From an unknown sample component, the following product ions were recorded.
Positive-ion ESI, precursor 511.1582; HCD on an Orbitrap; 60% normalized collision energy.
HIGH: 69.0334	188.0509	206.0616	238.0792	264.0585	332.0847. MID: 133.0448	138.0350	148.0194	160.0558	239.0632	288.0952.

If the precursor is [M+H]+, then M = 511.1582 - 1.0073 = 510.1509 Da.
243 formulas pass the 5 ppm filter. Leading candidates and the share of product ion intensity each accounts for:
C30H24FN2O3P +0.1 ppm, 100%
C20H23FN6O9 -0.3 ppm, 100%
C16H19F5N10O4 -0.3 ppm, 100%
C26H21F3N4O4 -1.1 ppm, 100%
Fragments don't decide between C26H21F3N4O4 and C20H23FN6O9 here. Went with C26H21F3N4O4 (-1.1 ppm, RDBE 17).
Assigned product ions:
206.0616 C11H9FNO2+, loss of C15H13F2N3O2
188.0509 C11H7FNO+, loss of C15H15F2N3O3
160.0558 C10H7FN+, loss of C16H15F2N3O4
148.0194 C8H3FNO+, loss of C18H19F2N3O3
138.0350 C7H5FNO+, loss of C19H17F2N3O3
69.0334 C4H5O+, loss of C22H17F3N4O3
Output: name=Altiratinib; formula=C26H21F3N4O4; smiles=O=C(Nc1cc(Oc2cc(F)c(NC(=O)C3(C(=O)Nc4ccc(F)cc4)CC3)cc2F)ccn1)C1CC1
